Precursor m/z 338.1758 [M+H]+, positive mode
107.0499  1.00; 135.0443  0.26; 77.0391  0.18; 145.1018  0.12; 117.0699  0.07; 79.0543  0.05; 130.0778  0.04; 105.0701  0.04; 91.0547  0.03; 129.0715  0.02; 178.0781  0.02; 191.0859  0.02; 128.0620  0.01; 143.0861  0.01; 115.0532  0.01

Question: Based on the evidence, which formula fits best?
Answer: C21H23NO3
Question: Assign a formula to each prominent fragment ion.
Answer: 145.1018 C11H13+, 135.0443 C8H7O2+, 130.0778 C10H10+, 117.0699 C9H9+, 107.0499 C7H7O+, 105.0701 C8H9+, 79.0543 C6H7+, 77.0391 C6H5+
Question: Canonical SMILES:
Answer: CN(Cc1ccc(C(=O)O)cc1)C(=O)Cc1ccc2c(c1)CCCC2
Question: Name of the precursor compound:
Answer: 4-{[N-methyl-2-(5,6,7,8-tetrahydronaphthalen-2-yl)acetamido]methyl}benzoic acid
Question: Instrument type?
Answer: Bruker timsTOF Pro 2
Question: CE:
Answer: 60 eV
Question: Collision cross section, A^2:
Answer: 191.1
